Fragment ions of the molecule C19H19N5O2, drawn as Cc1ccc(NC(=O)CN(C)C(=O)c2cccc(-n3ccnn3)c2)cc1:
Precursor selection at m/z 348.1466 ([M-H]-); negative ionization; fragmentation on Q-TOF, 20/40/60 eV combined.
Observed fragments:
**high** 187.0881 215.0941 320.1418 348.1478
**mid** 106.0662 116.0499 130.0658 172.0640 188.0591 200.0703 203.0831 213.0674
Collision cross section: 183.8
